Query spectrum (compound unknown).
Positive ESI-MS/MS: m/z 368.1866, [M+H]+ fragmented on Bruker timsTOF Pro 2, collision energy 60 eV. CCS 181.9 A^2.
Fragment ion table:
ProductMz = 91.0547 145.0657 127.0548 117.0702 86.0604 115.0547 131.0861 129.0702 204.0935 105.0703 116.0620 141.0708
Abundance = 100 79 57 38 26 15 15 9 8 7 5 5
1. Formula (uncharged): C22H25NO4
2. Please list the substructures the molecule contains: carboxylic acid, amide, benzene ring, morpholine
3. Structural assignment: O=C(O)C1COCCN1C(=O)CC(Cc1ccccc1)Cc1ccccc1
